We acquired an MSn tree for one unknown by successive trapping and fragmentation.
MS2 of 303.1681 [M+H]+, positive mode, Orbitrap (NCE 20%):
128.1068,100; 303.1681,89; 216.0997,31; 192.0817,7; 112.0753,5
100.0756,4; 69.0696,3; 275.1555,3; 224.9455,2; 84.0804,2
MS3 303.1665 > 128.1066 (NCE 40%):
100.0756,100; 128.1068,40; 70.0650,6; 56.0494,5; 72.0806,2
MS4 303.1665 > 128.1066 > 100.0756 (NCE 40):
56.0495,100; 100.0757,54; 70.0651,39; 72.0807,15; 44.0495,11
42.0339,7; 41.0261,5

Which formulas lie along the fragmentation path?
C15H22F3N2O+ -(C8H8F3N)-> C7H14NO+ -(C2H4)-> C5H10NO+
Q: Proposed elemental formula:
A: C15H21F3N2O
Q: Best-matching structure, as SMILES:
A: FC(F)(F)c1ccccc1CNCCCN1CCOCC1
